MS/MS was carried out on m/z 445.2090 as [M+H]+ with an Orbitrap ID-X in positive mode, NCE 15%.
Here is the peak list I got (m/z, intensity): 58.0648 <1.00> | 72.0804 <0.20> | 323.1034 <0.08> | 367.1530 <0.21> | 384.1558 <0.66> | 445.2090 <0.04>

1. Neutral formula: C22H28N4O6
2. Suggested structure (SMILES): c1cc(NCC[N+](C)(C)[O-])c2c(c1NCC[N+](C)(C)[O-])C(=O)c1c(O)ccc(O)c1C2=O
3. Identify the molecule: Banoxantrone
